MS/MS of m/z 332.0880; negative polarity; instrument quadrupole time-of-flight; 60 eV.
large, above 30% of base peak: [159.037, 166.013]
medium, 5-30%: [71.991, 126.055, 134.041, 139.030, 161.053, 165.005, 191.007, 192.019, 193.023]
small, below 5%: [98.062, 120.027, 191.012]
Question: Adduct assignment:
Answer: [M-H]-
Question: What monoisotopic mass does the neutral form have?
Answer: 333.0947
Question: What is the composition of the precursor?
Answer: C16H15FN3O2S-
Question: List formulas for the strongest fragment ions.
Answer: 193.023 C9H6FN2S-; 191.007 C9H4FN2S-; 126.055 C6H8NO2-
Question: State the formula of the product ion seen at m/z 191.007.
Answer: C9H4FN2S-
Question: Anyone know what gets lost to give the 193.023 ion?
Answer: C7H9NO2
Question: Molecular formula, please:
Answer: C16H16FN3O2S
Question: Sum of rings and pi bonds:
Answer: 10
Question: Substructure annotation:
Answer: amide, lactam, benzene ring, thiazole, aryl fluoride
Question: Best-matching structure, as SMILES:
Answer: CCN1CC(C(=O)Nc2scnc2-c2ccc(F)cc2)CC1=O
Question: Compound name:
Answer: 1-ethyl-N-[4-(4-fluorophenyl)-1,3-thiazol-5-yl]-5-oxopyrrolidine-3-carboxamide
